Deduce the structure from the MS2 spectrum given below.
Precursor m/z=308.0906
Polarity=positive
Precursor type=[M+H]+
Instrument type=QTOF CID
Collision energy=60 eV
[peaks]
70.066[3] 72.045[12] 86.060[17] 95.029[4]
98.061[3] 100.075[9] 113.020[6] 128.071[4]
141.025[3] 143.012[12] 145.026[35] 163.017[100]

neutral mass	307.0832
precursor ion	C13H14F4NO3+
fragments	163.017 C7H3F4+; 145.026 C7H4F3+; 100.075 C5H10NO+; 86.060 C4H8NO+; 72.045 C3H6NO+
diagnostic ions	100.075 = methylene-morpholinium
formula	C13H13F4NO3
rdbe	6
groups	amide, benzene ring, morpholine, trifluoromethyl, aryl fluoride
name	2-[4-fluoro-3-(trifluoromethyl)phenoxy]-1-(morpholin-4-yl)ethan-1-one
smiles	O=C(COc1ccc(F)c(C(F)(F)F)c1)N1CCOCC1
